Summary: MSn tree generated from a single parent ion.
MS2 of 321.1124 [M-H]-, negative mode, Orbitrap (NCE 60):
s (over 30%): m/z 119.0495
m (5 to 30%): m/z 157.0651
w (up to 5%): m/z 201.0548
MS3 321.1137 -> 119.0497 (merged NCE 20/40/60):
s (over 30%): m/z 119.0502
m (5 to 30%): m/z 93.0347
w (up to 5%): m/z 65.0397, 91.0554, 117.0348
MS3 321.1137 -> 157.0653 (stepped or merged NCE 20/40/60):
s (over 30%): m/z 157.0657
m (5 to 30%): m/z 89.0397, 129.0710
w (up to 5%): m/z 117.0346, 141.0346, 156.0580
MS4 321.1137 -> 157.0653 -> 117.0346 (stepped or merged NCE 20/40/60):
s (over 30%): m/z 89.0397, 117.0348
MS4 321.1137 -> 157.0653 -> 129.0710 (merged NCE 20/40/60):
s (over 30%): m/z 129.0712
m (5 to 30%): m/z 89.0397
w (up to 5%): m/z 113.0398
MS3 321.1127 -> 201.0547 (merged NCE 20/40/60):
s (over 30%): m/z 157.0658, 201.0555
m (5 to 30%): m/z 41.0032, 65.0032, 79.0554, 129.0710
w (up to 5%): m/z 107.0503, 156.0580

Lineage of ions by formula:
C20H17O4- -(C12H10O3)-> C8H7O-
C20H17O4- -(C9H8O3)-> C11H9O- -(C3H4)-> C8H5O-
C20H17O4- -(C9H8O3)-> C11H9O- -(CO)-> C10H9-
C20H17O4- -(C8H8O)-> C12H9O3-
1. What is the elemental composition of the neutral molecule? C20H18O4
2. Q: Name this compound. Isobavachromene
3. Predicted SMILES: CC1(C)C=Cc2c(ccc(C(=O)C=Cc3ccc(O)cc3)c2O)O1
4. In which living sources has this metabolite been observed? Dorstenia poinsettifolia, Dorstenia barteri, among others
